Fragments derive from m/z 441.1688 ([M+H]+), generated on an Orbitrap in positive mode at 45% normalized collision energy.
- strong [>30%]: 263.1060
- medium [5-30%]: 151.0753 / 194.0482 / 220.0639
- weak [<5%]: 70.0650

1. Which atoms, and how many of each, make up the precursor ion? C23H26ClN4O3+
2. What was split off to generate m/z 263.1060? C10H10O3
3. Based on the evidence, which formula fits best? C23H25ClN4O3
4. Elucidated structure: COc1ccc(CC(=O)N2CCN(c3nccn3-c3cccc(Cl)c3)CC2)cc1OC
